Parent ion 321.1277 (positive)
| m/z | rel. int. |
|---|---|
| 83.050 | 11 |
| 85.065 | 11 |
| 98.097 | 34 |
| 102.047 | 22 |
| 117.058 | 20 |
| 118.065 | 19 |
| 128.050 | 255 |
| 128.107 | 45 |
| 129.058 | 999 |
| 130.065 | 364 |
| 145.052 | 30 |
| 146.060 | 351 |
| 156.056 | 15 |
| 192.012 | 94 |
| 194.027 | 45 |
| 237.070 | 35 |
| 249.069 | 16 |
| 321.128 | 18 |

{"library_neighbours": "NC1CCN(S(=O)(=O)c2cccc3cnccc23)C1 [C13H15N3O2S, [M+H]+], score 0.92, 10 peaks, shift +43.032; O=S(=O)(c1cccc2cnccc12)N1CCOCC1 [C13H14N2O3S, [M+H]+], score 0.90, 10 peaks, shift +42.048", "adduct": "[M+H]+", "neutral_mass": "320.1195", "formula": "C16H20N2O3S", "precursor_ion": "C16H21N2O3S+", "fragments": "237.070 C11H13N2O2S+, 194.027 C9H8NO2S+, 192.012 C9H6NO2S+, 130.065 C9H8N+, 129.058 C9H7N+, 128.107 C7H14NO+, 128.050 C9H6N+, 98.097 C6H12N+", "rdbe": "8", "name": "N-ethyl-N-[(oxolan-3-yl)methyl]quinoline-6-sulfonamide", "smiles": "CCN(CC1CCOC1)S(=O)(=O)c1ccc2ncccc2c1", "instrument": "Bruker timsTOF Pro 2", "collision_energy": "40 eV", "ccs": "173.6"}
